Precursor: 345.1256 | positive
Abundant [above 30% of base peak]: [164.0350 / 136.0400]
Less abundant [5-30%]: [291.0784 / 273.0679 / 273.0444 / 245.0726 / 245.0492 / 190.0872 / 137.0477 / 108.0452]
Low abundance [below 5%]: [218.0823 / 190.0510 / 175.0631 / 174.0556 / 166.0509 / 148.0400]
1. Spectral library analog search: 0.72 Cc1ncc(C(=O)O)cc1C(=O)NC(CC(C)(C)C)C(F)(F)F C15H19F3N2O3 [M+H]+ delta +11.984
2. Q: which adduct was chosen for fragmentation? [M+H]+
3. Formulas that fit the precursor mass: C20H21ClO3 (+1.2 ppm), C18H17FN2O4 (+3.2 ppm), C12H19F3N2O6 (-3.5 ppm), C13H15F3N6O2 (-7.4 ppm), C16H17ClN6O (+9.0 ppm); 82 CHNOPSFCl formulas within 10 ppm
4. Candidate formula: C18H17FN2O4
5. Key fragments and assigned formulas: 291.0784 C14H12FN2O4+; 273.0679 C14H10FN2O3+; 245.0726 C13H10FN2O2+; 175.0631 C10H9NO2+; 137.0477 C7H7NO2+
6. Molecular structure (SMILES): c1c(F)ccc(OCC2CC2)c1NC(=O)c1cc(C(=O)O)cnc1C
7. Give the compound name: 5-{[2-(cyclopropylmethoxy)-5-fluorophenyl]carbamoyl}-6-methylpyridine-3-carboxylic acid
8. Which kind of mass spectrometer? Bruker timsTOF Pro 2
9. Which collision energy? 40 eV
10. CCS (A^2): 182.9
